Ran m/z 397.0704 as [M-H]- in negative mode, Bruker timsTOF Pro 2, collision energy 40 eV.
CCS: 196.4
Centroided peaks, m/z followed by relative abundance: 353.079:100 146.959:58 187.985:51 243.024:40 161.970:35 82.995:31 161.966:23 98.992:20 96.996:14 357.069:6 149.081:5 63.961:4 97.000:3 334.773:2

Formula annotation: C17H19FN2O4S2
Top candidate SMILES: O=C(O)C(c1ccccc1F)N1CCC(NS(=O)(=O)c2cccs2)CC1
Assigned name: 2-(2-fluorophenyl)-2-[4-(thiophene-2-sulfonamido)piperidin-1-yl]acetic acid
